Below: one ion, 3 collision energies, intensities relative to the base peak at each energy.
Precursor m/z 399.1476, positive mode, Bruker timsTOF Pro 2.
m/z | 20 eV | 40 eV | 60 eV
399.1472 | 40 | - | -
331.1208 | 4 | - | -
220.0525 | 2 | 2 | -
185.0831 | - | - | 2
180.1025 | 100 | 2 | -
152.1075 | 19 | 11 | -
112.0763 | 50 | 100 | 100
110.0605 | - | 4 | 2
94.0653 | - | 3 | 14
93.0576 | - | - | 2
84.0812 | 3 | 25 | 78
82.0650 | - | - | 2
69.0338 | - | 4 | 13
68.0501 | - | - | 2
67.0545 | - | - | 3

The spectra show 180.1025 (C10H14NO2+) as the strongest signal at low energy, with 112.0763 (C6H10NO+) taking its place at high energy.
ADDUCT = [M+H]+
FORMULA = C22H23ClN2O3
SMILES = C1CC(C(=O)Nc2ccccc2Oc2ccccc2Cl)CCN1C(=O)C1CC1
